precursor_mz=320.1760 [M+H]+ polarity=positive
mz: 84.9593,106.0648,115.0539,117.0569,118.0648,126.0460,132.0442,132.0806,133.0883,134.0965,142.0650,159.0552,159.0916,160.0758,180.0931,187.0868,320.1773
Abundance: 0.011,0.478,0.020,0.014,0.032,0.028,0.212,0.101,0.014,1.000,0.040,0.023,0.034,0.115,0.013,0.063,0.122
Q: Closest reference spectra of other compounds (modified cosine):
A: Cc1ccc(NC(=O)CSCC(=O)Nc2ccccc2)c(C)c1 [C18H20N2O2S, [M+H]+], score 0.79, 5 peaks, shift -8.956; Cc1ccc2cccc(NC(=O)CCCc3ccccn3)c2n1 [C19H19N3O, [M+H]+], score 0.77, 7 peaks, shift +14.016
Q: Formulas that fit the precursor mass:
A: C20H21N3O (+0.8 ppm), C12H22F5N3O (+1.3 ppm), C10H19F2N9O (+2.1 ppm), C9H24ClF2N7O (-3.7 ppm); 13 CHNOPSFCl formulas within 5 ppm
Q: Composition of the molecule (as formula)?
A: C20H21N3O
Q: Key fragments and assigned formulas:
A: 134.0965 C9H12N+, 132.0442 C8H6NO+, 106.0648 C7H8N+
Q: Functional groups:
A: urea, benzene ring, indole
Q: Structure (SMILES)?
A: CCn1cc(NC(=O)N2CCCc3ccccc32)c2ccccc21
Q: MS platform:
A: Orbitrap ID-X
Q: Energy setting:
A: merged NCE 20/30/60
